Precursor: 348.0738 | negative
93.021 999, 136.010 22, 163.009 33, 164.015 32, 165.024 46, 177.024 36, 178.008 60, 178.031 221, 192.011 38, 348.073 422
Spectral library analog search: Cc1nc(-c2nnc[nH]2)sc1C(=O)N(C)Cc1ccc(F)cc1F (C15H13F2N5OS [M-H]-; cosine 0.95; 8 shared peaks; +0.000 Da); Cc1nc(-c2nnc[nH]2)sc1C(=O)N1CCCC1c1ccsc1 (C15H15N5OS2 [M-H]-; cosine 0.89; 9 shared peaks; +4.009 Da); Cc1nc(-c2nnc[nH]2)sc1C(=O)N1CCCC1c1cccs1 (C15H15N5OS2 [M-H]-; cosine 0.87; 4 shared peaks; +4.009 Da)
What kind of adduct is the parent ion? [M-H]-
Which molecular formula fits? C15H13F2N5OS
Connectivity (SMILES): Cc1nc(-c2nnc[nH]2)sc1C(=O)N(C)Cc1ccc(F)c(F)c1
Annotated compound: N-[(3,4-difluorophenyl)methyl]-N,4-dimethyl-2-(4H-1,2,4-triazol-3-yl)-1,3-thiazole-5-carboxamide
Which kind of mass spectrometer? Bruker timsTOF Pro 2
Collision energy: 40 eV
CCS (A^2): 185.1
